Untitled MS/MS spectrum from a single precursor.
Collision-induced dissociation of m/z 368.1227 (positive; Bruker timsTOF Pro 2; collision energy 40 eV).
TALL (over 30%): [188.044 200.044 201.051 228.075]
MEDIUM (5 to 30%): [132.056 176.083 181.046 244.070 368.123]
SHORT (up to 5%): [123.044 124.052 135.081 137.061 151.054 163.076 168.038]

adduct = [M+H]+
neutral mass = 367.1144
precursor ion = C17H17F3N3O3+
fragments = 244.070 C10H9F3N3O+; 228.075 C10H9F3N3+; 200.044 C8H5F3N3+; 188.044 C7H5F3N3+; 132.056 C7H6N3+
formula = C17H16F3N3O3
rdbe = 10
groups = alcohol, methoxy, benzene ring, pyridine, pyrazole, trifluoromethyl
smiles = n1ccc2c(c1)c(C(F)(F)F)nn2CC(O)COc1ccc(OC)cc1
